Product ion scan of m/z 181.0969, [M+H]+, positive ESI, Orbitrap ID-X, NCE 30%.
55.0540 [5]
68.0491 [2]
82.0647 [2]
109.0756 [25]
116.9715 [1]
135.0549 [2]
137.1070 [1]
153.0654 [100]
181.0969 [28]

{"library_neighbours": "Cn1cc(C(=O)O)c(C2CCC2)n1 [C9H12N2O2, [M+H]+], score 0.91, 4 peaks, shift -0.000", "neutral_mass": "180.0899", "candidate_formulas": "C9H12N2O2 (-1.4 ppm), C4H13ClN6 (+3.3 ppm)", "formula": "C9H12N2O2", "fragments": "153.0654 C7H9N2O2+, 109.0756 C6H9N2+, 55.0540 C4H7+", "rdbe": "5", "smiles": "Cn1ncc(C(=O)O)c1C1CCC1"}
